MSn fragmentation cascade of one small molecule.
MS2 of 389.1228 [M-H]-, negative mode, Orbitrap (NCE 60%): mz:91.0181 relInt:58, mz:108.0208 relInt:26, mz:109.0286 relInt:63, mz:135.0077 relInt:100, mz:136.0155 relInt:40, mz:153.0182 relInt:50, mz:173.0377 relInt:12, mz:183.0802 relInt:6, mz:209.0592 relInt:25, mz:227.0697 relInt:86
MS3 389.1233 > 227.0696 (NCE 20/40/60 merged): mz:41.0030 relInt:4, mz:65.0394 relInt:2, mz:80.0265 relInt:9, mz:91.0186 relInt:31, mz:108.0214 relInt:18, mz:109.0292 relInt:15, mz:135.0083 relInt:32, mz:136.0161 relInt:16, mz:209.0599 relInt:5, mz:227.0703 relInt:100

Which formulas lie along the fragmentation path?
C20H21O8- -(C6H10O5)-> C14H11O3-
Question: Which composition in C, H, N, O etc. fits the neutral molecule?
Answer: C20H22O8
Question: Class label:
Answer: Phenylpropanoids and polyketides > Stilbenes
Question: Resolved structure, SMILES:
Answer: O=C(Cc1ccccc1)c1ccc(OC2OC(CO)C(O)C(O)C2O)cc1O
